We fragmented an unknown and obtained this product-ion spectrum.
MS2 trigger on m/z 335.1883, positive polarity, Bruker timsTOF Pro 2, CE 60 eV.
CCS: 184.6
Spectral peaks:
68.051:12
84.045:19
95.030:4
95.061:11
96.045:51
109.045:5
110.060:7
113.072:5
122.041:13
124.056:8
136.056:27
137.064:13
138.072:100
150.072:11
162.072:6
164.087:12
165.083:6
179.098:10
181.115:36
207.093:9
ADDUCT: [M+H]+
FORMULA: C17H23FN4O2
GROUPS: amide, primary amine, aniline nitrogen, benzene ring, piperazine, aryl fluoride
SMILES: NC1(C(=O)NCCC(=O)N2CCN(c3ccc(F)cc3)CC2)CC1
